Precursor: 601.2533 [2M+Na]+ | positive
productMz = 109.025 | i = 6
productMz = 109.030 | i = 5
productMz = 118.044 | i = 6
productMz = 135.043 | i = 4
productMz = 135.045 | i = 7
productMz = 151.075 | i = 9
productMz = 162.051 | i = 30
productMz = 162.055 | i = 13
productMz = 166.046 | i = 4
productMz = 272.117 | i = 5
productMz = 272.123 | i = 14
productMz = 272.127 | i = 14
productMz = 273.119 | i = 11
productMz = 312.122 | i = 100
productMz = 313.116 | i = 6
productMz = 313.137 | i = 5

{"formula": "C16H19NO4", "smiles": "COc1ccc(C(CO)N(C)C(=O)c2occc2C)cc1", "instrument": "Bruker timsTOF Pro 2", "collision_energy": "60 eV", "ccs": "245.8"}
